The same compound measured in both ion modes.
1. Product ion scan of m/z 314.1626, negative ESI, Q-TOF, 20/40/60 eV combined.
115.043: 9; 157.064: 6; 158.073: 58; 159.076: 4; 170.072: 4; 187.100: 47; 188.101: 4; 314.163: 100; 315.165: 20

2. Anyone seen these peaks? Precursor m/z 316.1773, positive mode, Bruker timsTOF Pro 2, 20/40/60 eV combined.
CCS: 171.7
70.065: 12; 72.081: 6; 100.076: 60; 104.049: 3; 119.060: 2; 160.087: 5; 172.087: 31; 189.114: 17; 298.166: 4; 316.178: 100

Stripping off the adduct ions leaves 315.1699 from 314.1626 as [M-H]-, 315.1700 from 316.1773 as [M+H]+.
Q: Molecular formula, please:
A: C16H21N5O2
Q: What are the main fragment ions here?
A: from the [M-H]- precursor, 187.100 C10H11N4-, 170.072 C10H8N3-, 158.073 C9H8N3-
Q: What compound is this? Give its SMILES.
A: CN1CCOC(C(=O)NCCc2nc(-c3ccccc3)n[nH]2)C1
